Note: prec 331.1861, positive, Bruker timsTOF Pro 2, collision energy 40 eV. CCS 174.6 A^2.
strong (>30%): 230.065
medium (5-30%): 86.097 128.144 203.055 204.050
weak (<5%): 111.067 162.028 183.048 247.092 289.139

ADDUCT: [M+H]+
FORMULA: C14H21F3N6
SMILES: CC(C)N(CCNc1cc(C(F)(F)F)nc2ncnn12)C(C)C
